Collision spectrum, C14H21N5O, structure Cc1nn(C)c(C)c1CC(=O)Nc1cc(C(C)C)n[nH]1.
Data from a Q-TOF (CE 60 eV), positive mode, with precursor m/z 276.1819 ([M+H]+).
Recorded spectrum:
65.038:23 67.042:28 68.050:33 77.039:23 79.054:21 80.049:56[C5H6N+] 82.065:236 84.056:243[C3H6N3+] 94.065:56[C6H8N+] 95.073:32 96.081:35 106.065:54[C7H8N+] 108.068:117[C6H8N2+] 110.072:86[C5H8N3+] 123.092:999[C7H11N2+] 126.104:26[C6H12N3+] 136.064:37 151.088:123[C8H11N2O+]
